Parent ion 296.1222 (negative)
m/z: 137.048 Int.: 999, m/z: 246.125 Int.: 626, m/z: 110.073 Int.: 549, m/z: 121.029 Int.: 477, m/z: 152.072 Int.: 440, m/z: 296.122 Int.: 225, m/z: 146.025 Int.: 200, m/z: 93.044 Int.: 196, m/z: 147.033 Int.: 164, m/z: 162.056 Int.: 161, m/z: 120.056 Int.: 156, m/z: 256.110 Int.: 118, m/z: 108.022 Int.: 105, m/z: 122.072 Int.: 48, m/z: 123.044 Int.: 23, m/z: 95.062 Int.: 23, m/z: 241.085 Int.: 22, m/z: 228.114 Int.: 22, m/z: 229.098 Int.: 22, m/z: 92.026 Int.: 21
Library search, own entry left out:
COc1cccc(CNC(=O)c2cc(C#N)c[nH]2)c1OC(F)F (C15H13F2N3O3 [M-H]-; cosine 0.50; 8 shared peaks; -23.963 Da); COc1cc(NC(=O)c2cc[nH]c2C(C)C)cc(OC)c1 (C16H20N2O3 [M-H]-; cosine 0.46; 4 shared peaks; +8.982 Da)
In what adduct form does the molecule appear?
[M-H]-
Which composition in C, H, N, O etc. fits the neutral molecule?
C14H17F2N3O2
What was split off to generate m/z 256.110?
F2H2
Identified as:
{[2-(difluoromethoxy)-5-methoxyphenyl]methyl}[1-(1H-imidazol-2-yl)ethyl]amine
Can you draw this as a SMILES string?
COc1ccc(OC(F)F)c(CNC(C)c2ncc[nH]2)c1
Which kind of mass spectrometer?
Bruker timsTOF Pro 2
Energy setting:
stepped 20/40/60 eV
CCS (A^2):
160.9
